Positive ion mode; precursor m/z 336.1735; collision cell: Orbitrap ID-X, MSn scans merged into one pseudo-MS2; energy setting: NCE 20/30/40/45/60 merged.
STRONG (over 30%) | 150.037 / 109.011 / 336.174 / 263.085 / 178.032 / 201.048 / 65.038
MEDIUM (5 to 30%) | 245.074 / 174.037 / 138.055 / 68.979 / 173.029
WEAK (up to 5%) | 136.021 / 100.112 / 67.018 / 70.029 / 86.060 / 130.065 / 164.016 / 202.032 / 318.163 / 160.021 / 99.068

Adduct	[M+H]+
Formula	C17H25N3O2S
Smiles	CCN(CC)CCNC(=O)CC1CSc2ccccc2NC1=O
